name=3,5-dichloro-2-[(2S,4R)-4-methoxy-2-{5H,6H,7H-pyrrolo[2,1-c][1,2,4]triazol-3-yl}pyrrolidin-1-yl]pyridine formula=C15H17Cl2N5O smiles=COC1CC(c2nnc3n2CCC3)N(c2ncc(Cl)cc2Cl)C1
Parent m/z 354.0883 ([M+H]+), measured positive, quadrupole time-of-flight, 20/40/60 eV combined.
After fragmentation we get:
212.999 100 C9H7Cl2N2+
245.025 65 C10H11Cl2N2O+
110.072 38 C5H8N3+
354.089 30 C15H18Cl2N5O+
178.030 25
142.053 17 C9H6N2+
177.022 9 C9H6ClN2+
185.988 9 C8H6Cl2N+
151.019 8
179.025 6
145.956 4 C5H2Cl2N+
150.011 3
186.985 3
